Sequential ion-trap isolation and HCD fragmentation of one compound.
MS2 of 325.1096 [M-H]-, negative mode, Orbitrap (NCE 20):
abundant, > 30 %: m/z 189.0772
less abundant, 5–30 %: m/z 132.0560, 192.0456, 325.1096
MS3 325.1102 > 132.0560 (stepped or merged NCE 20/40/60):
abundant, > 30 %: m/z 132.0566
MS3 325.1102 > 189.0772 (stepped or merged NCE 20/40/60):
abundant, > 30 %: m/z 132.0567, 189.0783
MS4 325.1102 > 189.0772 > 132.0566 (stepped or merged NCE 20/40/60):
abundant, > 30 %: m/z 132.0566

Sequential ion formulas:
C17H14FN4O2- -(C10H8FNO2)-> C7H6N3-
C17H14FN4O2- -(C8H5FO)-> C9H9N4O- -(C2H3NO)-> C7H6N3-
Q: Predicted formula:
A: C17H15FN4O2
Q: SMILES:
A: O=C(Cc1ccccc1F)NCC(=O)Nc1nc2ccccc2[nH]1
Q: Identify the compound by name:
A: N-{[(1H-1,3-BENZODIAZOL-2-YL)CARBAMOYL]METHYL}-2-(2-FLUOROPHENYL)ACETAMIDE
